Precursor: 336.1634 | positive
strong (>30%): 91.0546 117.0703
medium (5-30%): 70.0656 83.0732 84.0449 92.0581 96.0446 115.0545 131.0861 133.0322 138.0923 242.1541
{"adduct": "[M+H]+", "candidate_formulas": "C18H25NO3S (+1.8 ppm), C15H23F2NO5 (+5.1 ppm), C18H22FNO4 (+8.5 ppm), C15H27Cl2N3O (+9.0 ppm), C8H20F3N7O4 (+9.7 ppm); 38 CHNOPSFCl formulas within 10 ppm", "formula": "C18H25NO3S", "fragments": "242.1541 C16H20NO+; 117.0703 C9H9+; 91.0546 C7H7+", "diagnostic_ions": "91.0546 = benzyl/tropylium; 70.0656 = pyrrolinium (proline/pyrrolidine immonium)", "rdbe": "7", "smiles": "O=C(CC1CCS(=O)(=O)C1)N1CCCC1CCc1ccccc1", "name": "3-{2-oxo-2-[2-(2-phenylethyl)pyrrolidin-1-yl]ethyl}-1lambda6-thiolane-1,1-dione", "instrument": "Bruker timsTOF Pro 2", "collision_energy": "60 eV", "ccs": "175.4"}
